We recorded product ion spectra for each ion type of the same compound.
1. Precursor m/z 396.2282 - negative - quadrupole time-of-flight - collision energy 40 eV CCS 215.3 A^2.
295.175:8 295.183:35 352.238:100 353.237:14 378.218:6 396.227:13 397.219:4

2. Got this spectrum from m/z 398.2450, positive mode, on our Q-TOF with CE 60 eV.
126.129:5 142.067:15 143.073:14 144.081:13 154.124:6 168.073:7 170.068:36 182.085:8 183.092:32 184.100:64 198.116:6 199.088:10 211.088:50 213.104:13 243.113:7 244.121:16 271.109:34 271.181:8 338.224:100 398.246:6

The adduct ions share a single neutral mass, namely 397.2355 from 396.2282 as [M-H]-, 397.2377 from 398.2450 as [M+H]+.
1. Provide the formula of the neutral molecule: C23H31N3O3
2. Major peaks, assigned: from the [M-H]- precursor, 378.218 C23H28N3O2-, 352.238 C22H30N3O-, 295.183 C19H23N2O-
3. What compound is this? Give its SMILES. CCCC1CCCN(C(=O)c2ccc(-n3nc(C)c(CCC(=O)O)c3C)cc2)C1
